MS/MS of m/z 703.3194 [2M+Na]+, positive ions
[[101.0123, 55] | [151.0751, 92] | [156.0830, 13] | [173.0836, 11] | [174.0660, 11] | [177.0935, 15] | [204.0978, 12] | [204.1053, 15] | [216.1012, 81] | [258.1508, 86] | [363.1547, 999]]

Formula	C17H20N6O2
Fragments	363.1547 C17H20N6NaO2+; 151.0751 C9H11O2+
Smiles	COc1ccc(CN(CC2CC2)c2ccc3nnnn3n2)c(OC)c1
Instrument	Bruker timsTOF Pro 2
Collision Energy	20/40/60 eV combined
Ccs	254.3
